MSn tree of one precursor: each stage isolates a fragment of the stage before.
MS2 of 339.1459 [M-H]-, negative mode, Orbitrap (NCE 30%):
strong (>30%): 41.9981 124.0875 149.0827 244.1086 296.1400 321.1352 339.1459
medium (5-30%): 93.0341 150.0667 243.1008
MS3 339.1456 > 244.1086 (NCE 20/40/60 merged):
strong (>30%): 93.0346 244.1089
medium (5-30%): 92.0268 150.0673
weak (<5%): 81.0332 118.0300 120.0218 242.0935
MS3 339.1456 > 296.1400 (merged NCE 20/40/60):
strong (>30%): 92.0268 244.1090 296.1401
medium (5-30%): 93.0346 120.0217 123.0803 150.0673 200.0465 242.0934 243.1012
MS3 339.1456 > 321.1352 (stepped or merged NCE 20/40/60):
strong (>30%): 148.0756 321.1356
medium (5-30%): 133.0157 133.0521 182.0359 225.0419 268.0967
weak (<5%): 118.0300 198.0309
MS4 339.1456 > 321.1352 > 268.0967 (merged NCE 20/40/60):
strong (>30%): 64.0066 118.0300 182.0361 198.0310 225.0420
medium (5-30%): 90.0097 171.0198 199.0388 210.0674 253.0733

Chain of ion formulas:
C18H19N4O3- -(C5H5NO)-> C13H14N3O2-
C18H19N4O3- -(CHNO)-> C17H18N3O2-
C18H19N4O3- -(H2O)-> C18H17N4O2- -(C4H5)-> C14H12N4O2-
Formula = C18H20N4O3
Smiles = C#CCCOc1ccc(C(=O)Nc2c(C(N)=O)n[nH]c2C(C)C)cc1
